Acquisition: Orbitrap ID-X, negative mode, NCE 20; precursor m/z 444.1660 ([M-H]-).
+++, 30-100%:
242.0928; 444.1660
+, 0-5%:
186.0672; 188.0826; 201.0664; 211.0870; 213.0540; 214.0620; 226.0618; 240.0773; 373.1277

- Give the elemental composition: C24H23N5O4
- 2D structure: CC1NC2N(C1=O)c1ccccc1C2(O)CC1C(=O)NC(C)c2nc3ccccc3c(=O)n21
- Can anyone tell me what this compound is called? Fumiquinazoline a
